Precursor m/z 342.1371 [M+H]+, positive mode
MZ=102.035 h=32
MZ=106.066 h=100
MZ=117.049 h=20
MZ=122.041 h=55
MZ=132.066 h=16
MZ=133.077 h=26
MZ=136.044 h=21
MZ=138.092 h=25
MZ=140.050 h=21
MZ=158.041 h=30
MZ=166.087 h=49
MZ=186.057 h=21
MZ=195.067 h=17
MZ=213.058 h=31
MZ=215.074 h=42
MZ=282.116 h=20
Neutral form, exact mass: 341.1288. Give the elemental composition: C17H16FN5O2. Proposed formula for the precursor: C17H17FN5O2+. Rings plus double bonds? 12. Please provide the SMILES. n1nc(-c2ccccc2F)n2nc(N3CCCC3C(=O)OC)ccc12. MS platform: Bruker timsTOF Pro 2. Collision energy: 60 eV. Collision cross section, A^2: 173.8.
